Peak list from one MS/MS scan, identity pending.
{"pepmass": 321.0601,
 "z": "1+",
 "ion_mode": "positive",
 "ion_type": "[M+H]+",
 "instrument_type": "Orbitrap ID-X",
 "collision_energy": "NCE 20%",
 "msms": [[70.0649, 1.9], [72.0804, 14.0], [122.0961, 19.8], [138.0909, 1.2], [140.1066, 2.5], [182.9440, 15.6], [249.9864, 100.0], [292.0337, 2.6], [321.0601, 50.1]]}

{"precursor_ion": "C15H18BrN2O+", "fragments": "249.9864 C11H9BrNO+; 182.9440 C7H4BrO+; 122.0961 C8H12N+; 72.0804 C4H10N+", "neutral_losses": "C4H9N (pyrrolidine) to 249.9864", "formula": "C15H17BrN2O", "rdbe": "8", "smiles": "O=C(NCC#CCN1CCCC1)c1ccc(Br)cc1"}
